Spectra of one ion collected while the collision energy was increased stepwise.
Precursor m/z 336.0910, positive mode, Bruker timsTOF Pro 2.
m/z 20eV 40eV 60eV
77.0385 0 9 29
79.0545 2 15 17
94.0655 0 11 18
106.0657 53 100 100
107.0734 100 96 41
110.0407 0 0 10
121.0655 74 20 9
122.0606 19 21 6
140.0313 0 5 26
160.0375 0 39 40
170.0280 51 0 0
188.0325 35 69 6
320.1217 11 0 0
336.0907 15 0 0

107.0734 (C7H9N+) dominates at low energy and 106.0657 (C7H8N+) at high energy.
1. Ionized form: [M+H]+
2. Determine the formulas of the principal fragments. 170.0280 C7H8NO2S+, 121.0655 C8H9O+, 107.0734 C7H9N+, 106.0657 C7H8N+, 94.0655 C6H8N+, 79.0545 C6H7+, 77.0385 C6H5+
3. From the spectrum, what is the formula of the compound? C16H17NO5S
4. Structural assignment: COc1ccc(CC(=O)O)cc1S(=O)(=O)Nc1ccc(C)cc1
